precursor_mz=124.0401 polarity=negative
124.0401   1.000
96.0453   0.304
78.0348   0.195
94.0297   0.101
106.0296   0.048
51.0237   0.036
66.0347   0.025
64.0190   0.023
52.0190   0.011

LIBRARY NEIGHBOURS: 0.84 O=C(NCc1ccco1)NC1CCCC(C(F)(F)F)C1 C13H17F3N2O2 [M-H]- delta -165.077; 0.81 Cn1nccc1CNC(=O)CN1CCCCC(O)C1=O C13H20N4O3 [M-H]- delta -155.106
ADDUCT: [M-H]-
NEUTRAL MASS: 125.0477
CANDIDATE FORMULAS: C6H7NO2 (-2.4 ppm)
FORMULA: C6H7NO2
CLASS: Organoheterocyclic compounds > Pyridines and derivatives > Hydroxypyridines
NP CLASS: Alkaloids / Nicotinic acid alkaloids
GROUPS: alcohol, pyridine
NAME: 6-(hydroxymethyl)pyridin-3-ol
SMILES: OCc1ccc(O)cn1
REPORTED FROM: Codonopsis pilosula
INSTRUMENT: Orbitrap ID-X, MSn scans merged into one pseudo-MS2
COLLISION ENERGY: NCE 20/40/45/60 merged
